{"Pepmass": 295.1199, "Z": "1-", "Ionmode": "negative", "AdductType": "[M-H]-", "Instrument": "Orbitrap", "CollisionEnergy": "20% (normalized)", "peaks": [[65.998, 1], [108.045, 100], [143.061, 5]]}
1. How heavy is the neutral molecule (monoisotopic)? 296.1273
2. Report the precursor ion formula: C16H15N4O2-
3. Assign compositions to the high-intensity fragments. 143.061 C9H7N2-; 108.045 C6H6NO-
4. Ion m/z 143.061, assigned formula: C9H7N2-
5. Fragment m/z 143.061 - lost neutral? C7H8N2O2
6. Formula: C16H16N4O2
7. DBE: 11
8. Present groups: amide, benzene ring, imidazole
9. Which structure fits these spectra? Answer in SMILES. CC(NC(=O)c1cc(C2CC2)on1)c1nc2ccccc2[nH]1
